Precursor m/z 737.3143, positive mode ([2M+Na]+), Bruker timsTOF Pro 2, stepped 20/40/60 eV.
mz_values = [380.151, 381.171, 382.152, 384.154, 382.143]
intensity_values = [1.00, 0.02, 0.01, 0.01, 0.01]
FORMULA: C17H27NO5S
FRAGMENTS: 380.151 C17H27NNaO5S+
RDBE: 5
